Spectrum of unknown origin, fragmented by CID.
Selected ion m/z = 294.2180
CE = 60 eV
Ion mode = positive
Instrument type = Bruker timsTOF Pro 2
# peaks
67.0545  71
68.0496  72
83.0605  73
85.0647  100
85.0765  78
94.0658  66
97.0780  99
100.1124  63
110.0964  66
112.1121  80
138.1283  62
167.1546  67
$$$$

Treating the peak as [M+H]+ leaves a neutral of 294.2180 - 1.0073 = 293.2107 Da.
Accurate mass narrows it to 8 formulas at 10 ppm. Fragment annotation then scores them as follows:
C16H27N3O2 +1.4 ppm, 89%
C9H24FN9O +6.6 ppm, 74%
C14H26F3N3 +9.7 ppm, 70%
Note: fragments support C16H27N3O2 best. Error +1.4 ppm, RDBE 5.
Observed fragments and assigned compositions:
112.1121 C7H14N+, loss of C9H14N2O2
97.0780 C5H9N2+, loss of C11H19NO2
85.0765 C4H9N2+, loss of C12H19NO2
85.0647 C5H9O+, loss of C11H19N3O
83.0605 C4H7N2+, loss of C12H21NO2
68.0496 C4H6N+, loss of C12H22N2O2
67.0545 C5H7+, loss of C11H21N3O2
Parts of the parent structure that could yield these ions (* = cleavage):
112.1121 *CN1CCC(C)CC1
85.0647 *C1CCC(C)O1
Taken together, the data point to CC1CCN(CCCc2noc(C3CCC(C)O3)n2)CC1 (C16H27N3O2).
